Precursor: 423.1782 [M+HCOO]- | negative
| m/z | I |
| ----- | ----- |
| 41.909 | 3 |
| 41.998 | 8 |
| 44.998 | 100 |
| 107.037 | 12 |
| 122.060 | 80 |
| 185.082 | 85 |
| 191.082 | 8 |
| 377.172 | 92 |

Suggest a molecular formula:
C20H22N6O2
Annotated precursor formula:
C21H23N6O4-
Main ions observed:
377.172 C20H21N6O2-, 41.998 CNO-
Is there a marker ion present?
41.998 = cyanate
Report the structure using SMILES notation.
COc1ccccc1NC(=O)NCCn1nc(-c2cnccn2)cc1C1CC1
Which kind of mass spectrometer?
Orbitrap ID-X
Which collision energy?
20% (normalized)
